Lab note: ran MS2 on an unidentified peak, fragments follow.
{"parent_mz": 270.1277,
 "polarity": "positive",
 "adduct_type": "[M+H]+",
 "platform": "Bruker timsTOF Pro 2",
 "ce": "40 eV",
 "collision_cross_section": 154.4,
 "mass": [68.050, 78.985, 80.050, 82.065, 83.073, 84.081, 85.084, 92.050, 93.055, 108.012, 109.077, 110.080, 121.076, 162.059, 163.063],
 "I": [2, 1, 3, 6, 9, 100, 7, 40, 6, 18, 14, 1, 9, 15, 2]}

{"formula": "C12H19N3O2S", "smiles": "S(C)(=O)(=O)N1CCC(NCc2ccccn2)CC1"}
